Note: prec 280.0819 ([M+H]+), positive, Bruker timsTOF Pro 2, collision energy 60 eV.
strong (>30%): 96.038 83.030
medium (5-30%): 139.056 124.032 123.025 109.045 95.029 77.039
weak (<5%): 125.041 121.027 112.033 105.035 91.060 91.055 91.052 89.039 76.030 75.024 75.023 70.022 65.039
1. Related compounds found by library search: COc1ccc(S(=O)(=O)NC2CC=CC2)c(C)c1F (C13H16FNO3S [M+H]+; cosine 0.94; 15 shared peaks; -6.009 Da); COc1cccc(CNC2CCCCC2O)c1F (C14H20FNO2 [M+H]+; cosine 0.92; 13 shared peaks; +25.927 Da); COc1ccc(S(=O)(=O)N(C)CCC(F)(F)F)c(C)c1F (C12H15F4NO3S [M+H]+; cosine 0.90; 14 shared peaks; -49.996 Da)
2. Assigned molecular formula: C11H15F2NO3S
3. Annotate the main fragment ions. 139.056 C8H8FO+; 124.032 C7H5FO+; 95.029 C6H4F+; 77.039 C6H5+
4. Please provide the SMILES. COc1ccc(S(=O)(=O)NCCCF)c(C)c1F
